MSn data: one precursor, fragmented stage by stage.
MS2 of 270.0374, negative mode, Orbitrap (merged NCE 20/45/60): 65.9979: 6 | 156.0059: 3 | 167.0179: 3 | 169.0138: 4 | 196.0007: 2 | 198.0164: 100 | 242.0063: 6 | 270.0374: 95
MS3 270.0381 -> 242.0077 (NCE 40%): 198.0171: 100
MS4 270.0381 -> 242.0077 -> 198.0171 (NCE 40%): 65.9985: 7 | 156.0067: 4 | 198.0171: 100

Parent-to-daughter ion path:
C12H7F3NO3- -(C2H4)-> C10H3F3NO3- -(CO2)-> C9H3F3NO-
{"adduct": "[M-H]-", "formula": "C12H8F3NO3", "smiles": "CCOC(=O)c1c[nH]c2c(F)c(F)c(F)cc2c1=O", "name": "ethyl 6,7,8-trifluoro-4-hydroxyquinoline-3-carboxylate"}
